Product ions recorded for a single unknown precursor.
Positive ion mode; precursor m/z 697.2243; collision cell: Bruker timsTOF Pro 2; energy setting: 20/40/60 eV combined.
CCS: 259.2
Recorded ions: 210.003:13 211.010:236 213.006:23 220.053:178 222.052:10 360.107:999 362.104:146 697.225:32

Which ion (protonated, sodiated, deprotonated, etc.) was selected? [2M+Na]+. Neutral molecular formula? C17H23NO2S2. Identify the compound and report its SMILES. O(c1ccccc1CS(=O)Cc1csc(C(C)C)n1)C(C)C.
